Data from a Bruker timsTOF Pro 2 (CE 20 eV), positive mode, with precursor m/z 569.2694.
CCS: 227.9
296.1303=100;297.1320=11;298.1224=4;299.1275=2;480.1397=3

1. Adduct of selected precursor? [2M+Na]+
2. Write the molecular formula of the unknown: C13H23NO3S
3. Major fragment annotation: 296.1303 C13H23NNaO3S+
